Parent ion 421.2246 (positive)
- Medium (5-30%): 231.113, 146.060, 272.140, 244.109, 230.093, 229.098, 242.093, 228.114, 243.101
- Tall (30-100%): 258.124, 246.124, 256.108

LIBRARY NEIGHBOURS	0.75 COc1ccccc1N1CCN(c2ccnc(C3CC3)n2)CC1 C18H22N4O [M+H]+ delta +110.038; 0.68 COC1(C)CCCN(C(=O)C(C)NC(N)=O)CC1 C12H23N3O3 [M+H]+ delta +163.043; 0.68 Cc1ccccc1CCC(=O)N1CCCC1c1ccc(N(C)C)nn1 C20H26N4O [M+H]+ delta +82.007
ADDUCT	[M+H]+
CANDIDATE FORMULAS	C21H37FO3S2 (+1.2 ppm), C15H35Cl2FN6O2 (-2.2 ppm), C24H28N4O3 (+2.8 ppm), C14H34F2N6O2S2 (+4.9 ppm); 53 CHNOPSFCl formulas within 5 ppm
FORMULA	C24H28N4O3
FRAGMENTS	258.124 C14H16N3O2+; 256.108 C14H14N3O2+; 246.124 C13H16N3O2+; 231.113 C13H15N2O2+; 146.060 C9H8NO+
CLASS	Organoheterocyclic compounds > Diazinanes > Piperazines
SMILES	COc1cc2nc(C3CC3)nc(N3CCN(c4ccccc4OC)CC3)c2cc1OC
INSTRUMENT	Orbitrap ID-X
COLLISION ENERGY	60% (normalized)
